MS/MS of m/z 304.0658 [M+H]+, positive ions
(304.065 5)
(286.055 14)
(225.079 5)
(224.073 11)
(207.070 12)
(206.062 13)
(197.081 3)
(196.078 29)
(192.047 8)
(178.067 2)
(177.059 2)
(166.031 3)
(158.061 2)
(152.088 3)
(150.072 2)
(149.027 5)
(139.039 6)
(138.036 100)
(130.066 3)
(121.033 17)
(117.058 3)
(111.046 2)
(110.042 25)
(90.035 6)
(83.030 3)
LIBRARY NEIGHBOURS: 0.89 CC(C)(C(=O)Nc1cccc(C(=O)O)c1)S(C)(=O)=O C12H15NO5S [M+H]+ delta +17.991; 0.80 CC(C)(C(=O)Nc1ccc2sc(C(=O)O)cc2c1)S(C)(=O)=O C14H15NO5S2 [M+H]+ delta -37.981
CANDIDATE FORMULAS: C12H12ClF2N3O2 (-0.3 ppm), C11H12F2N3O3P (+0.3 ppm), C12H14FNO5S (+2.8 ppm), C8H14FNO10 (-5.4 ppm), C9H12F3NO7 (+6.4 ppm); 51 CHNOPSFCl formulas within 10 ppm
FORMULA: C12H14FNO5S
SMILES: CC(C)(C(=O)Nc1cc(C(=O)O)ccc1F)S(C)(=O)=O
INSTRUMENT: Bruker timsTOF Pro 2
COLLISION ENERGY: 20/40/60 eV combined
CCS: 167.9
